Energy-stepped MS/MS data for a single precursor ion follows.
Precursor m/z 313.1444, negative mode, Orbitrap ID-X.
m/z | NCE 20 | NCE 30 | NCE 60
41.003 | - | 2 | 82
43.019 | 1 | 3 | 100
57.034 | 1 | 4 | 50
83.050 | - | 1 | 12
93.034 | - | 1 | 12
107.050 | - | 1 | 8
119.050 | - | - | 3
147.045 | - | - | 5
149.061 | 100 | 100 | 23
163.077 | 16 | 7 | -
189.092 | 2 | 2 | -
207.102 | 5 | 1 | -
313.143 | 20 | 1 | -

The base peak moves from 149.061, C9H9O2-, at the lowest energy to 43.019, C2H3O-, at the highest.
Anyone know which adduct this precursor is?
[M-H]-
Annotate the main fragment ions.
163.077 C10H11O2-; 149.061 C9H9O2-; 93.034 C6H5O-; 83.050 C5H7O-; 57.034 C3H5O-; 43.019 C2H3O-; 41.003 C2HO-
Predicted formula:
C19H22O4
Any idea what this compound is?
Platyphyllonol
Resolved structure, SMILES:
O=C(CCc1ccc(O)cc1)CC(O)CCc1ccc(O)cc1
